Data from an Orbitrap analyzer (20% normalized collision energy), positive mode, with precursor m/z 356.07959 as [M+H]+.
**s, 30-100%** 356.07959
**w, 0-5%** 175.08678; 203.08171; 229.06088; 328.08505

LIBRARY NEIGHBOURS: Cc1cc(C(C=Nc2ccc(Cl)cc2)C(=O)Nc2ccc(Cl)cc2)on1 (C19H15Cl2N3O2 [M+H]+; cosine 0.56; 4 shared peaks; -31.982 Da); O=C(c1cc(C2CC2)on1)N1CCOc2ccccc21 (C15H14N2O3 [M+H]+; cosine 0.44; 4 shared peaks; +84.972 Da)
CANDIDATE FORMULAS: C18H14ClN3O3 (-0.2 ppm), C10H16Cl2FN7O2 (-1.0 ppm), C10H14N9O2PS (-1.6 ppm), C12H18FNO8S (-3.9 ppm); 53 CHNOPSFCl formulas within 5 ppm
FORMULA: C18H14ClN3O3
PRECURSOR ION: C18H15ClN3O3+
SMILES: Cc1cc(C)c2c3c(oc2n1)C(=O)N(c1cccc(Cl)c1)CC(=O)N3
